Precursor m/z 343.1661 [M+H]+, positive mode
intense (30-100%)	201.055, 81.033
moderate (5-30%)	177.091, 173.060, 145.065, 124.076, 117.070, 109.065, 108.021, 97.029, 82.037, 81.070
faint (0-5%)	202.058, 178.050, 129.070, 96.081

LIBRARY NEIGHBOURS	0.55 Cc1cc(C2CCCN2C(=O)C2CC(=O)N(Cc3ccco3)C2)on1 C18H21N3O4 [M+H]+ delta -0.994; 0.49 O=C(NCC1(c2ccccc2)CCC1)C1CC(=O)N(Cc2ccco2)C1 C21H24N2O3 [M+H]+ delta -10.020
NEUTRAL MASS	342.1580
FORMULA	C19H22N2O4
PRECURSOR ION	C19H23N2O4+
FRAGMENTS	201.055 C12H9O3+; 173.060 C11H9O2+; 145.065 C10H9O+; 97.029 C5H5O2+; 81.033 C5H5O+
NAME	6-methyl-1-[5-(phenoxymethyl)furan-2-carbonyl]piperidine-3-carboxamide
SMILES	CC1CCC(C(N)=O)CN1C(=O)c1ccc(COc2ccccc2)o1
INSTRUMENT	Bruker timsTOF Pro 2
COLLISION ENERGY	40 eV
CCS	178.3
